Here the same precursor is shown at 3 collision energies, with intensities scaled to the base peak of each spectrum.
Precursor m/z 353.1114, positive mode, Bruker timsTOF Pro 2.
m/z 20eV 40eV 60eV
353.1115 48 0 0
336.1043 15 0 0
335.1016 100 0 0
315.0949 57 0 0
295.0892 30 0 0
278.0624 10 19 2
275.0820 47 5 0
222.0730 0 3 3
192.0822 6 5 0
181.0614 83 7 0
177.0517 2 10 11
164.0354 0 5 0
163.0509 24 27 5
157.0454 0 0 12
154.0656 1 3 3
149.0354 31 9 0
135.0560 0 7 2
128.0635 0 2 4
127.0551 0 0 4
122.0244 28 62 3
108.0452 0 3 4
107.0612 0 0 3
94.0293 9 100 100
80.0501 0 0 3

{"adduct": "[M+H]+", "fragments": "335.1016 C17H14F3N2O2+, 181.0614 C8H9N2O3+", "formula": "C17H15F3N2O3", "smiles": "O=C(c1cccc(=O)[nH]1)N1CC(O)CC1c1ccccc1C(F)(F)F", "name": "6-{4-hydroxy-2-[2-(trifluoromethyl)phenyl]pyrrolidine-1-carbonyl}-1,2-dihydropyridin-2-one"}
